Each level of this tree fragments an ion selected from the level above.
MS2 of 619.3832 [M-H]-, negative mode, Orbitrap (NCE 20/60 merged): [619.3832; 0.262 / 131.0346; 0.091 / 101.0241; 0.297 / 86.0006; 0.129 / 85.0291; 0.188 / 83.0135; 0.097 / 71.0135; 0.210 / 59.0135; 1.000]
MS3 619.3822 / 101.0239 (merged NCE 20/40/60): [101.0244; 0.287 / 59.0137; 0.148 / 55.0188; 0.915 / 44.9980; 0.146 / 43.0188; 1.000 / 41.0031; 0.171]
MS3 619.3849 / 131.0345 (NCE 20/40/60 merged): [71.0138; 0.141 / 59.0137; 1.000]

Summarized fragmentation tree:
C35H55O9-, minus C31H50O6 gives C4H5O3-
C35H55O9-, minus C30H48O5 gives C5H7O4-
Molecular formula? C35H56O9
Chemical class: Steroids and steroid derivatives / Steroidal glycosides
SMILES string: CC(=CCCC(C)C1CC(O)C2(C)C3CCC4C(C)(C)C(OC5OCC(O)C(O)C5O)CCC45CC35CC(O)C12C)C(=O)O
